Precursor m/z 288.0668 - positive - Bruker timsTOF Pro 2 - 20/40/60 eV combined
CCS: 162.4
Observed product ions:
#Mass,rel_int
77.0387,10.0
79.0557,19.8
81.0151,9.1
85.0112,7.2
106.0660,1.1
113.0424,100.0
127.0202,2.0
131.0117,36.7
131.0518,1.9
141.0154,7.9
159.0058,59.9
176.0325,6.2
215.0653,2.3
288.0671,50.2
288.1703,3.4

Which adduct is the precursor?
[M+H-H2O]+
Which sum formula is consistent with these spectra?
C13H14F3NO2S
Deduced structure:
O=C(NCC1(O)CCSCC1)c1c(F)ccc(F)c1F
